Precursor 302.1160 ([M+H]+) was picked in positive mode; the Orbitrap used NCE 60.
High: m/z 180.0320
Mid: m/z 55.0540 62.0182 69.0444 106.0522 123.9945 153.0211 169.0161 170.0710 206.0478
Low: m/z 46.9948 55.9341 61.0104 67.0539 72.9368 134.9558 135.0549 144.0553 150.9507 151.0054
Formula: C15H16ClN5
Smiles: Clc1cc(C#N)c(C)nc1N1CCC(n2ccnc2)CC1
Name: 5-chloro-6-[4-(1H-imidazol-1-yl)piperidin-1-yl]-2-methylpyridine-3-carbonitrile
